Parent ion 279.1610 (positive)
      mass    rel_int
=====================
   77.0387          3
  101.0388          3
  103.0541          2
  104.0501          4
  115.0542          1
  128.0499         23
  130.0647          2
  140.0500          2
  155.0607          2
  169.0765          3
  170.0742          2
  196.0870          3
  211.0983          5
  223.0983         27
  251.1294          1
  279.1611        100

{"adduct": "[M+H]+", "formula": "C17H18N4", "fragments": "223.0983 C13H11N4+; 211.0983 C12H11N4+; 196.0870 C12H10N3+", "smiles": "c1cccc(-c2cc(N3CCC(C)C3)n3nccc3n2)c1", "instrument": "Bruker timsTOF Pro 2", "collision_energy": "20/40/60 eV combined", "ccs": "167.2"}
